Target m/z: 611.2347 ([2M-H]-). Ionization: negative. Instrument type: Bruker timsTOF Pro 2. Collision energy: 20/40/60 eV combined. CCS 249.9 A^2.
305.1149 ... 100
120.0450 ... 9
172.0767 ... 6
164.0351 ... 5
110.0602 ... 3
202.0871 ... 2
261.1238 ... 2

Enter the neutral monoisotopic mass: 306.1216. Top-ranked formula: C15H18N2O5. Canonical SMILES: NC(=O)CC1(NC(=O)c2ccc(C(=O)O)cc2)CCOCC1.
